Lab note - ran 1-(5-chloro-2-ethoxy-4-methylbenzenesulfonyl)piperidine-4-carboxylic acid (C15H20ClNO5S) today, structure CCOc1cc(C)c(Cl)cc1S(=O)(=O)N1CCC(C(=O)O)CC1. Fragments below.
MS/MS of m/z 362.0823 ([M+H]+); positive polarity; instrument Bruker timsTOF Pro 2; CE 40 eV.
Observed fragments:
82.065|8 (C5H8N+)
84.081|9 (C5H10N+)
97.011|8
99.000|6
112.076|8 (C6H10NO+)
113.015|5 (C6H6Cl+)
125.008|5
160.983|51 (C6H6ClOS+)
188.978|100 (C7H6ClO2S+)
233.003|5 (C9H10ClO3S+)
